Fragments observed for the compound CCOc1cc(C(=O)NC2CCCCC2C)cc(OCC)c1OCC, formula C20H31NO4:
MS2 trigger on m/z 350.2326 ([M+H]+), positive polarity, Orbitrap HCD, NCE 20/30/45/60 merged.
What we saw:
350.2323, 100 | 183.1016, 50 | 109.0281, 48 | 127.0387, 34 | 55.0540, 28 | 155.0701, 22 | 211.1330, 22 | 254.1386, 19 | 97.1010, 9 | 137.0596, 9 | 81.0331, 8 | 237.1123, 6
